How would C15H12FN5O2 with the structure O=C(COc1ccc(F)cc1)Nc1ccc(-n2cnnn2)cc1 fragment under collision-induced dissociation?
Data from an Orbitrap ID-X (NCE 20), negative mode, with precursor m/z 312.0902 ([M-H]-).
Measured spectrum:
strong (>30%): 41.998 [CNO-] 111.025 131.048 172.051 284.083 312.089 [C15H11FN5O2-]
medium (5-30%): 132.056 142.040 226.078 257.072
weak (<5%): 132.032 133.040 144.056 151.019 158.035 161.046 254.084
